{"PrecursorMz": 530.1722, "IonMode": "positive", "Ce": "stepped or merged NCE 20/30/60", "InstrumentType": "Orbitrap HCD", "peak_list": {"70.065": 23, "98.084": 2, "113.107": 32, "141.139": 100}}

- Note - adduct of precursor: [M+H]+
- Provide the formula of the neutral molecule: C26H29Cl2N5O3
- Top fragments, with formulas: 141.139 C8H17N2+; 113.107 C6H13N2+; 70.065 C4H8N+
- Which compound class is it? Quinolines and derivatives / Aminoquinolines and derivatives
- Give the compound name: Bosutinib
- Structure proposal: Clc1cc(Cl)c(OC)cc1Nc1c(C#N)cnc2cc(OCCCN3CCN(C)CC3)c(OC)cc12
